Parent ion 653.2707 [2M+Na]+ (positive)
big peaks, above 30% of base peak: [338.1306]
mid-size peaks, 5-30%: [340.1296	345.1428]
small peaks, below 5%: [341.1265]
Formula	C17H21N3OS
Instrument	Bruker timsTOF Pro 2
Collision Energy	20 eV
Ccs	261.8
